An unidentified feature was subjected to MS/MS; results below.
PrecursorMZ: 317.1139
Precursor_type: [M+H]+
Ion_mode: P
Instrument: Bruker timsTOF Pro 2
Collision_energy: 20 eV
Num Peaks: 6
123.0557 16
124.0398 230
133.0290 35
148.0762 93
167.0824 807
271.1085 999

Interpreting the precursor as [M+H]+ gives M = 317.1139 - 1.0073, i.e. 316.1066 Da.
Entry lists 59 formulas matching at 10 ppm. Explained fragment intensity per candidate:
C16H16N2O5 +2.2 ppm, 100%
C14H18F2N2O2S +2.9 ppm, 100%
C11H17ClN6O3 +4.9 ppm, 100%
C10H17N6O4P +5.5 ppm, 100%
Tied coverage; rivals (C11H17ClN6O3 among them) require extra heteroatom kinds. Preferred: C16H16N2O5, +2.2 ppm, RDBE 10.
Sub-formulas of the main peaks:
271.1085 C15H15N2O3+, loss of formic acid (or H2O + CO) (CH2O2)
167.0824 C8H11N2O2+, loss of C8H6O3
148.0762 C9H10NO+, loss of C7H7NO4
133.0290 C8H5O2+, loss of C8H12N2O3
124.0398 C6H6NO2+, loss of C10H11NO3
Proposed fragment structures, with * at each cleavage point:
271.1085 *C1c2ccccc2OCCN1C(=O)c1ncoc1CC
167.0824 *CCN(*)C(=O)c1ncoc1CC
148.0762 *C1c2ccccc2OCCN1*
133.0290 *c1ccccc1C(*)C(=O)O
Output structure c1(C(=O)N2CCOc3ccccc3C2C(=O)O)ncoc1CC, formula C16H16N2O5.
